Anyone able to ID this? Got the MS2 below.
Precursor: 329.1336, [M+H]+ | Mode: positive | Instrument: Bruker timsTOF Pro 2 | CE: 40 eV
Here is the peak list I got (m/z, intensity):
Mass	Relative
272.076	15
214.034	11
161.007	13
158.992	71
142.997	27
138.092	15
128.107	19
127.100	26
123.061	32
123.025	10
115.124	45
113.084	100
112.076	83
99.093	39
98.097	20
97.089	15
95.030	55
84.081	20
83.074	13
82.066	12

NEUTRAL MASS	328.1257
FORMULA	C15H21FN2O3S
RDBE	6
GROUPS	amide; secondary amine; benzene ring; piperazine; aryl fluoride
SMILES	c1(F)ccc(S(=O)(=O)C(C)C(=O)N2CC(C)NC(C)C2)cc1
